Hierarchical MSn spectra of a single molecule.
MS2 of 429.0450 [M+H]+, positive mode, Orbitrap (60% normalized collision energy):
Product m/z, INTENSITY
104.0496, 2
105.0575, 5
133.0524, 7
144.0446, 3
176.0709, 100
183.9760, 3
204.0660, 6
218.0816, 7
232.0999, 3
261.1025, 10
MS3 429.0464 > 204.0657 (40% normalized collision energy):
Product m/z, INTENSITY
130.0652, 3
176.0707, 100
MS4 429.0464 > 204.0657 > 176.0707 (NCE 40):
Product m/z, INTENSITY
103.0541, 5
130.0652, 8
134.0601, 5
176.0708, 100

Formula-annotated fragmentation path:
C20H18BrN2O4+ -(C9H8BrNO)-> C11H10NO3+ -(CO)-> C10H10NO2+
formula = C20H17BrN2O4
smiles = COC(=O)c1cc(OCC(=O)Nc2ccc(Br)cc2)c2cc(C)ccc2n1
